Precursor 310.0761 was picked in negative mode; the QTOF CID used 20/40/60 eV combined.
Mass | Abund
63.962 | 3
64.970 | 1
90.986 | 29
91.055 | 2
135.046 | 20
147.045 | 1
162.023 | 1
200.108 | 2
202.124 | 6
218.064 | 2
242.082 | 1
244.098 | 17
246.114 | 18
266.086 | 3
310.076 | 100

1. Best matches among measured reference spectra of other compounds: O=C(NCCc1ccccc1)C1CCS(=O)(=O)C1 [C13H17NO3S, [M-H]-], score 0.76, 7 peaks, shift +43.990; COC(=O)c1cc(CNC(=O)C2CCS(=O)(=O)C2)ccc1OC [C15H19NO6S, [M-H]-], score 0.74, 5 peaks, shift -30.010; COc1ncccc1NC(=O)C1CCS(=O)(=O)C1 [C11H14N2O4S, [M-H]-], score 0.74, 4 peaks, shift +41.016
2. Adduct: [M-H]-
3. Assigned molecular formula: C14H17NO5S
4. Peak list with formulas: 246.114 C14H16NO3-, 244.098 C14H14NO3-, 202.124 C13H16NO-, 135.046 C8H7O2-, 90.986 C2H3O2S-
5. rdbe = 7
6. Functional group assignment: carboxylic acid, amide, sulfone, benzene ring
7. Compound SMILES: O=C(O)c1ccc(CCNC(=O)C2CCS(=O)(=O)C2)cc1
8. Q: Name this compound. 4-{2-[(1,1-dioxo-1lambda6-thiolan-3-yl)formamido]ethyl}benzoic acid
